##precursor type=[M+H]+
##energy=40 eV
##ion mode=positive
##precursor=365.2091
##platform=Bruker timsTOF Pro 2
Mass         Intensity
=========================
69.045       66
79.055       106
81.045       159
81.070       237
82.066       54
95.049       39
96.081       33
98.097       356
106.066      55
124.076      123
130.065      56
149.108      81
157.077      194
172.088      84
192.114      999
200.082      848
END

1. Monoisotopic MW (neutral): 364.2012
2. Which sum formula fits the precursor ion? C20H25N6O+
3. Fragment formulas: 200.082 C11H10N3O+, 192.114 C10H14N3O+, 98.097 C6H12N+
4. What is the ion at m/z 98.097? C6H12N+
5. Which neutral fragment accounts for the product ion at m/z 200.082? C9H15N3
6. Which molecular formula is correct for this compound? C20H24N6O
7. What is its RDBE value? 12
8. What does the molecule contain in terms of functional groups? urea, benzene ring, piperidine, pyrazole
9. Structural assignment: Cc1nn(-c2ccccc2)cc1NC(=O)N1CCC(Cn2cccn2)CC1
